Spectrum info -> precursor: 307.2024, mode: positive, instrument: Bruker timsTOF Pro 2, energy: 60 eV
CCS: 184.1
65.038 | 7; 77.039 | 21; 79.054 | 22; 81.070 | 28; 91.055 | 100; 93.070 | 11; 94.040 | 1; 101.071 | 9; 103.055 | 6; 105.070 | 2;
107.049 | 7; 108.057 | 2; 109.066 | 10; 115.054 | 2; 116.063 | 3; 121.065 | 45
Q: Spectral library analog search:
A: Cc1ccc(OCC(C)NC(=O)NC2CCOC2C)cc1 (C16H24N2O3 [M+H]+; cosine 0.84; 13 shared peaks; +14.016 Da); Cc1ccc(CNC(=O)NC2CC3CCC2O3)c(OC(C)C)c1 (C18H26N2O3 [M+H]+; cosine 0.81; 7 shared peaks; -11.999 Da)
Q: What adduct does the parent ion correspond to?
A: [M+H]+
Q: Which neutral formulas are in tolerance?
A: C10H26N8OS (+0.3 ppm), C17H26N2O3 (+2.6 ppm), C12H24F2N6O (-9.3 ppm); 14 CHNOPSFCl formulas within 10 ppm
Q: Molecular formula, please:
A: C17H26N2O3
Q: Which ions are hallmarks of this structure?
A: 77.039 = phenyl
Q: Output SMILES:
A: Cc1cccc(OCC(C)NC(=O)NC2CCC(O)CC2)c1
